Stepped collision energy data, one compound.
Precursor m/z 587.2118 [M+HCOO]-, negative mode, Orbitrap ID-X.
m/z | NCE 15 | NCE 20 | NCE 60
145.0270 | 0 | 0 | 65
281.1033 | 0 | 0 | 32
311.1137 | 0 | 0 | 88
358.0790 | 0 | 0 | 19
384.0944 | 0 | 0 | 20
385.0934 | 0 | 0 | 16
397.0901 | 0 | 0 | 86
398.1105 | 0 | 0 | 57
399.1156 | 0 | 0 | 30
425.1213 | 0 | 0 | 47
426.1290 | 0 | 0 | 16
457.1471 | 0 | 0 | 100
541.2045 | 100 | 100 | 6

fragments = 541.2045 C28H28F3N4O4-; 145.0270 C7H4F3-
formula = C28H29F3N4O4
smiles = Cc1ncc(NC(=O)c2cccc(C(F)(F)F)c2)cc1-c1cnc(OC2CCOCC2)c(N2CCOCC2)c1
